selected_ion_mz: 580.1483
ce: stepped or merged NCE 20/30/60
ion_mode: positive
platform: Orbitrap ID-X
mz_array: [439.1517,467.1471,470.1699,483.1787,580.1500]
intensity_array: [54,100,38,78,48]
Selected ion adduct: [M]+. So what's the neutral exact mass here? 580.1483. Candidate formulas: C23H26FN6O9P (+1.0 ppm), C32H24N2O9 (+1.2 ppm), C22H22F2N8O9 (+1.8 ppm); 427 CHNOPSFCl formulas within 5 ppm. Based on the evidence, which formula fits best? C23H26FN6O9P. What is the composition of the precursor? C23H26FN6O9P+. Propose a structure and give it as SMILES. COc1cc(Nc2ncc(F)c(Nc3ccc4c(n3)N(COP(=O)(O)O)C(=O)C(C)(C)O4)n2)cc(OC)c1OC. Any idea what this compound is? Fostamatinib.
